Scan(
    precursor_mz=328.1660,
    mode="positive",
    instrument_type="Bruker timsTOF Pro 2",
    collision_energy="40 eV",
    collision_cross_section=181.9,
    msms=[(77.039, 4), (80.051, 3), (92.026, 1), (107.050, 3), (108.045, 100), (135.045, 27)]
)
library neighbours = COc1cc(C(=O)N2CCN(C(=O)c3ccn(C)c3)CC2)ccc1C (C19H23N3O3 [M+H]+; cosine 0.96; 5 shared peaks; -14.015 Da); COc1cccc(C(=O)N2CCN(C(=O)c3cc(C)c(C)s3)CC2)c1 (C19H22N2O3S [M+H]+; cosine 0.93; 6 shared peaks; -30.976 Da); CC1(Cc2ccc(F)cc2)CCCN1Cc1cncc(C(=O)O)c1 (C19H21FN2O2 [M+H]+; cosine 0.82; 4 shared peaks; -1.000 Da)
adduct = [M+H]+
neutral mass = 327.1583
formula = C18H21N3O3
groups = amide, methoxy, benzene ring, piperazine
smiles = C(=O)(c1ccc(OC)cc1)N1CCN(C(=O)c2ccn(C)c2)CC1
